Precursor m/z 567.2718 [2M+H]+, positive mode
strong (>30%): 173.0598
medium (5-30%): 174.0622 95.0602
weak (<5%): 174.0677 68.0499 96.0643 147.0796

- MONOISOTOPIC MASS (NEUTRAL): 283.1321
- Top-ranked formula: C16H17N3O2
- Fragmentation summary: 173.0598 C11H9O2+, 95.0602 C5H7N2+
- Write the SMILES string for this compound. CCc1ccc2occ(C(=O)NCCc3cn[nH]c3)c2c1
- MS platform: Bruker timsTOF Pro 2
- Energy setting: 60 eV
- CCS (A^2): 223.5
